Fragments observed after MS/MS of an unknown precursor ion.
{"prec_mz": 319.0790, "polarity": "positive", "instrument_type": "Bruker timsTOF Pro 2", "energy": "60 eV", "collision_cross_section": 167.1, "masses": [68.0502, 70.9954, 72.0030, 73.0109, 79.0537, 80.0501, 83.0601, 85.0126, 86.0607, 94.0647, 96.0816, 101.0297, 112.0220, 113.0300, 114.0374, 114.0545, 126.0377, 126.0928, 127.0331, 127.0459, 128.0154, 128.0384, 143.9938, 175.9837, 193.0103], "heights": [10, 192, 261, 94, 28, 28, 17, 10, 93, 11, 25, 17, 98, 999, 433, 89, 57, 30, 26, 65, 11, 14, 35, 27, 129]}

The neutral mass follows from [M+H]+ as 319.0790 - 1.0073 = 318.0717 Da.
Entry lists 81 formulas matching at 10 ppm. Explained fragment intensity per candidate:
C11H16FN4O2PS +0.5 ppm, 100%
C7H13F3N6O3S -1.5 ppm, 99%
C10H12F2N6O2S +2.1 ppm, 100%
C12H18N2O4S2 +2.9 ppm, 100%
C10H15FN6OS2 -4.9 ppm, 100%
Coverage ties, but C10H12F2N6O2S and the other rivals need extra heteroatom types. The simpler C12H18N2O4S2 is right (+2.9 ppm; RDBE 5).
Main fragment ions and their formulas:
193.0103 C5H9N2O2S2+, loss of C7H10O2
126.0928 C7H12NO+, loss of C5H7NO3S2
114.0545 C5H8NO2+, loss of C7H11NO2S2
114.0374 C5H8NS+, loss of C7H11NO4S
113.0300 C5H7NS+, loss of C7H12NO4S
112.0220 C5H6NS+, loss of C7H13NO4S
86.0607 C4H8NO+, loss of C8H11NO3S2
Cleaved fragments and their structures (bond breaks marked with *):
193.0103 *N(*)S(=O)(=O)c1sc(C)nc1C
126.0928 *C(=O)C1CCN(*)C1CC
114.0545 *C1C(C(=O)O)CCN1*
114.0374 *c1sc(C)nc1C
Identified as CCC1C(C(=O)O)CCN1S(=O)(=O)c1sc(C)nc1C (molecular formula C12H18N2O4S2).
